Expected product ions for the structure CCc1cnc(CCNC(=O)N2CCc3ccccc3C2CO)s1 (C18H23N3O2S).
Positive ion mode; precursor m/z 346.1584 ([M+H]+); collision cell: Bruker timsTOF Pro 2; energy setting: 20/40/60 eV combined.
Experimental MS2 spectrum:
117.0705 102
119.0860 143
128.0586 109
129.0704 192
140.0534 508
146.0969 207
164.1077 999
183.0592 992
